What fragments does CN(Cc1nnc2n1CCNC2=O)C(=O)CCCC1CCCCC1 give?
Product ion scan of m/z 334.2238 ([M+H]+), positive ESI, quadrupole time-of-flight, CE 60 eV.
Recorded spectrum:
Major (above 30% of base peak)	139.062; 107.086; 93.071; 91.055; 79.055
Moderate (5-30%)	135.118; 114.067; 97.040; 96.020; 81.071; 77.039
Minor (below 5%)	166.074; 152.069; 151.061; 109.102; 105.071; 70.041; 70.030; 69.071; 67.055
Ion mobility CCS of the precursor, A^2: 183.8
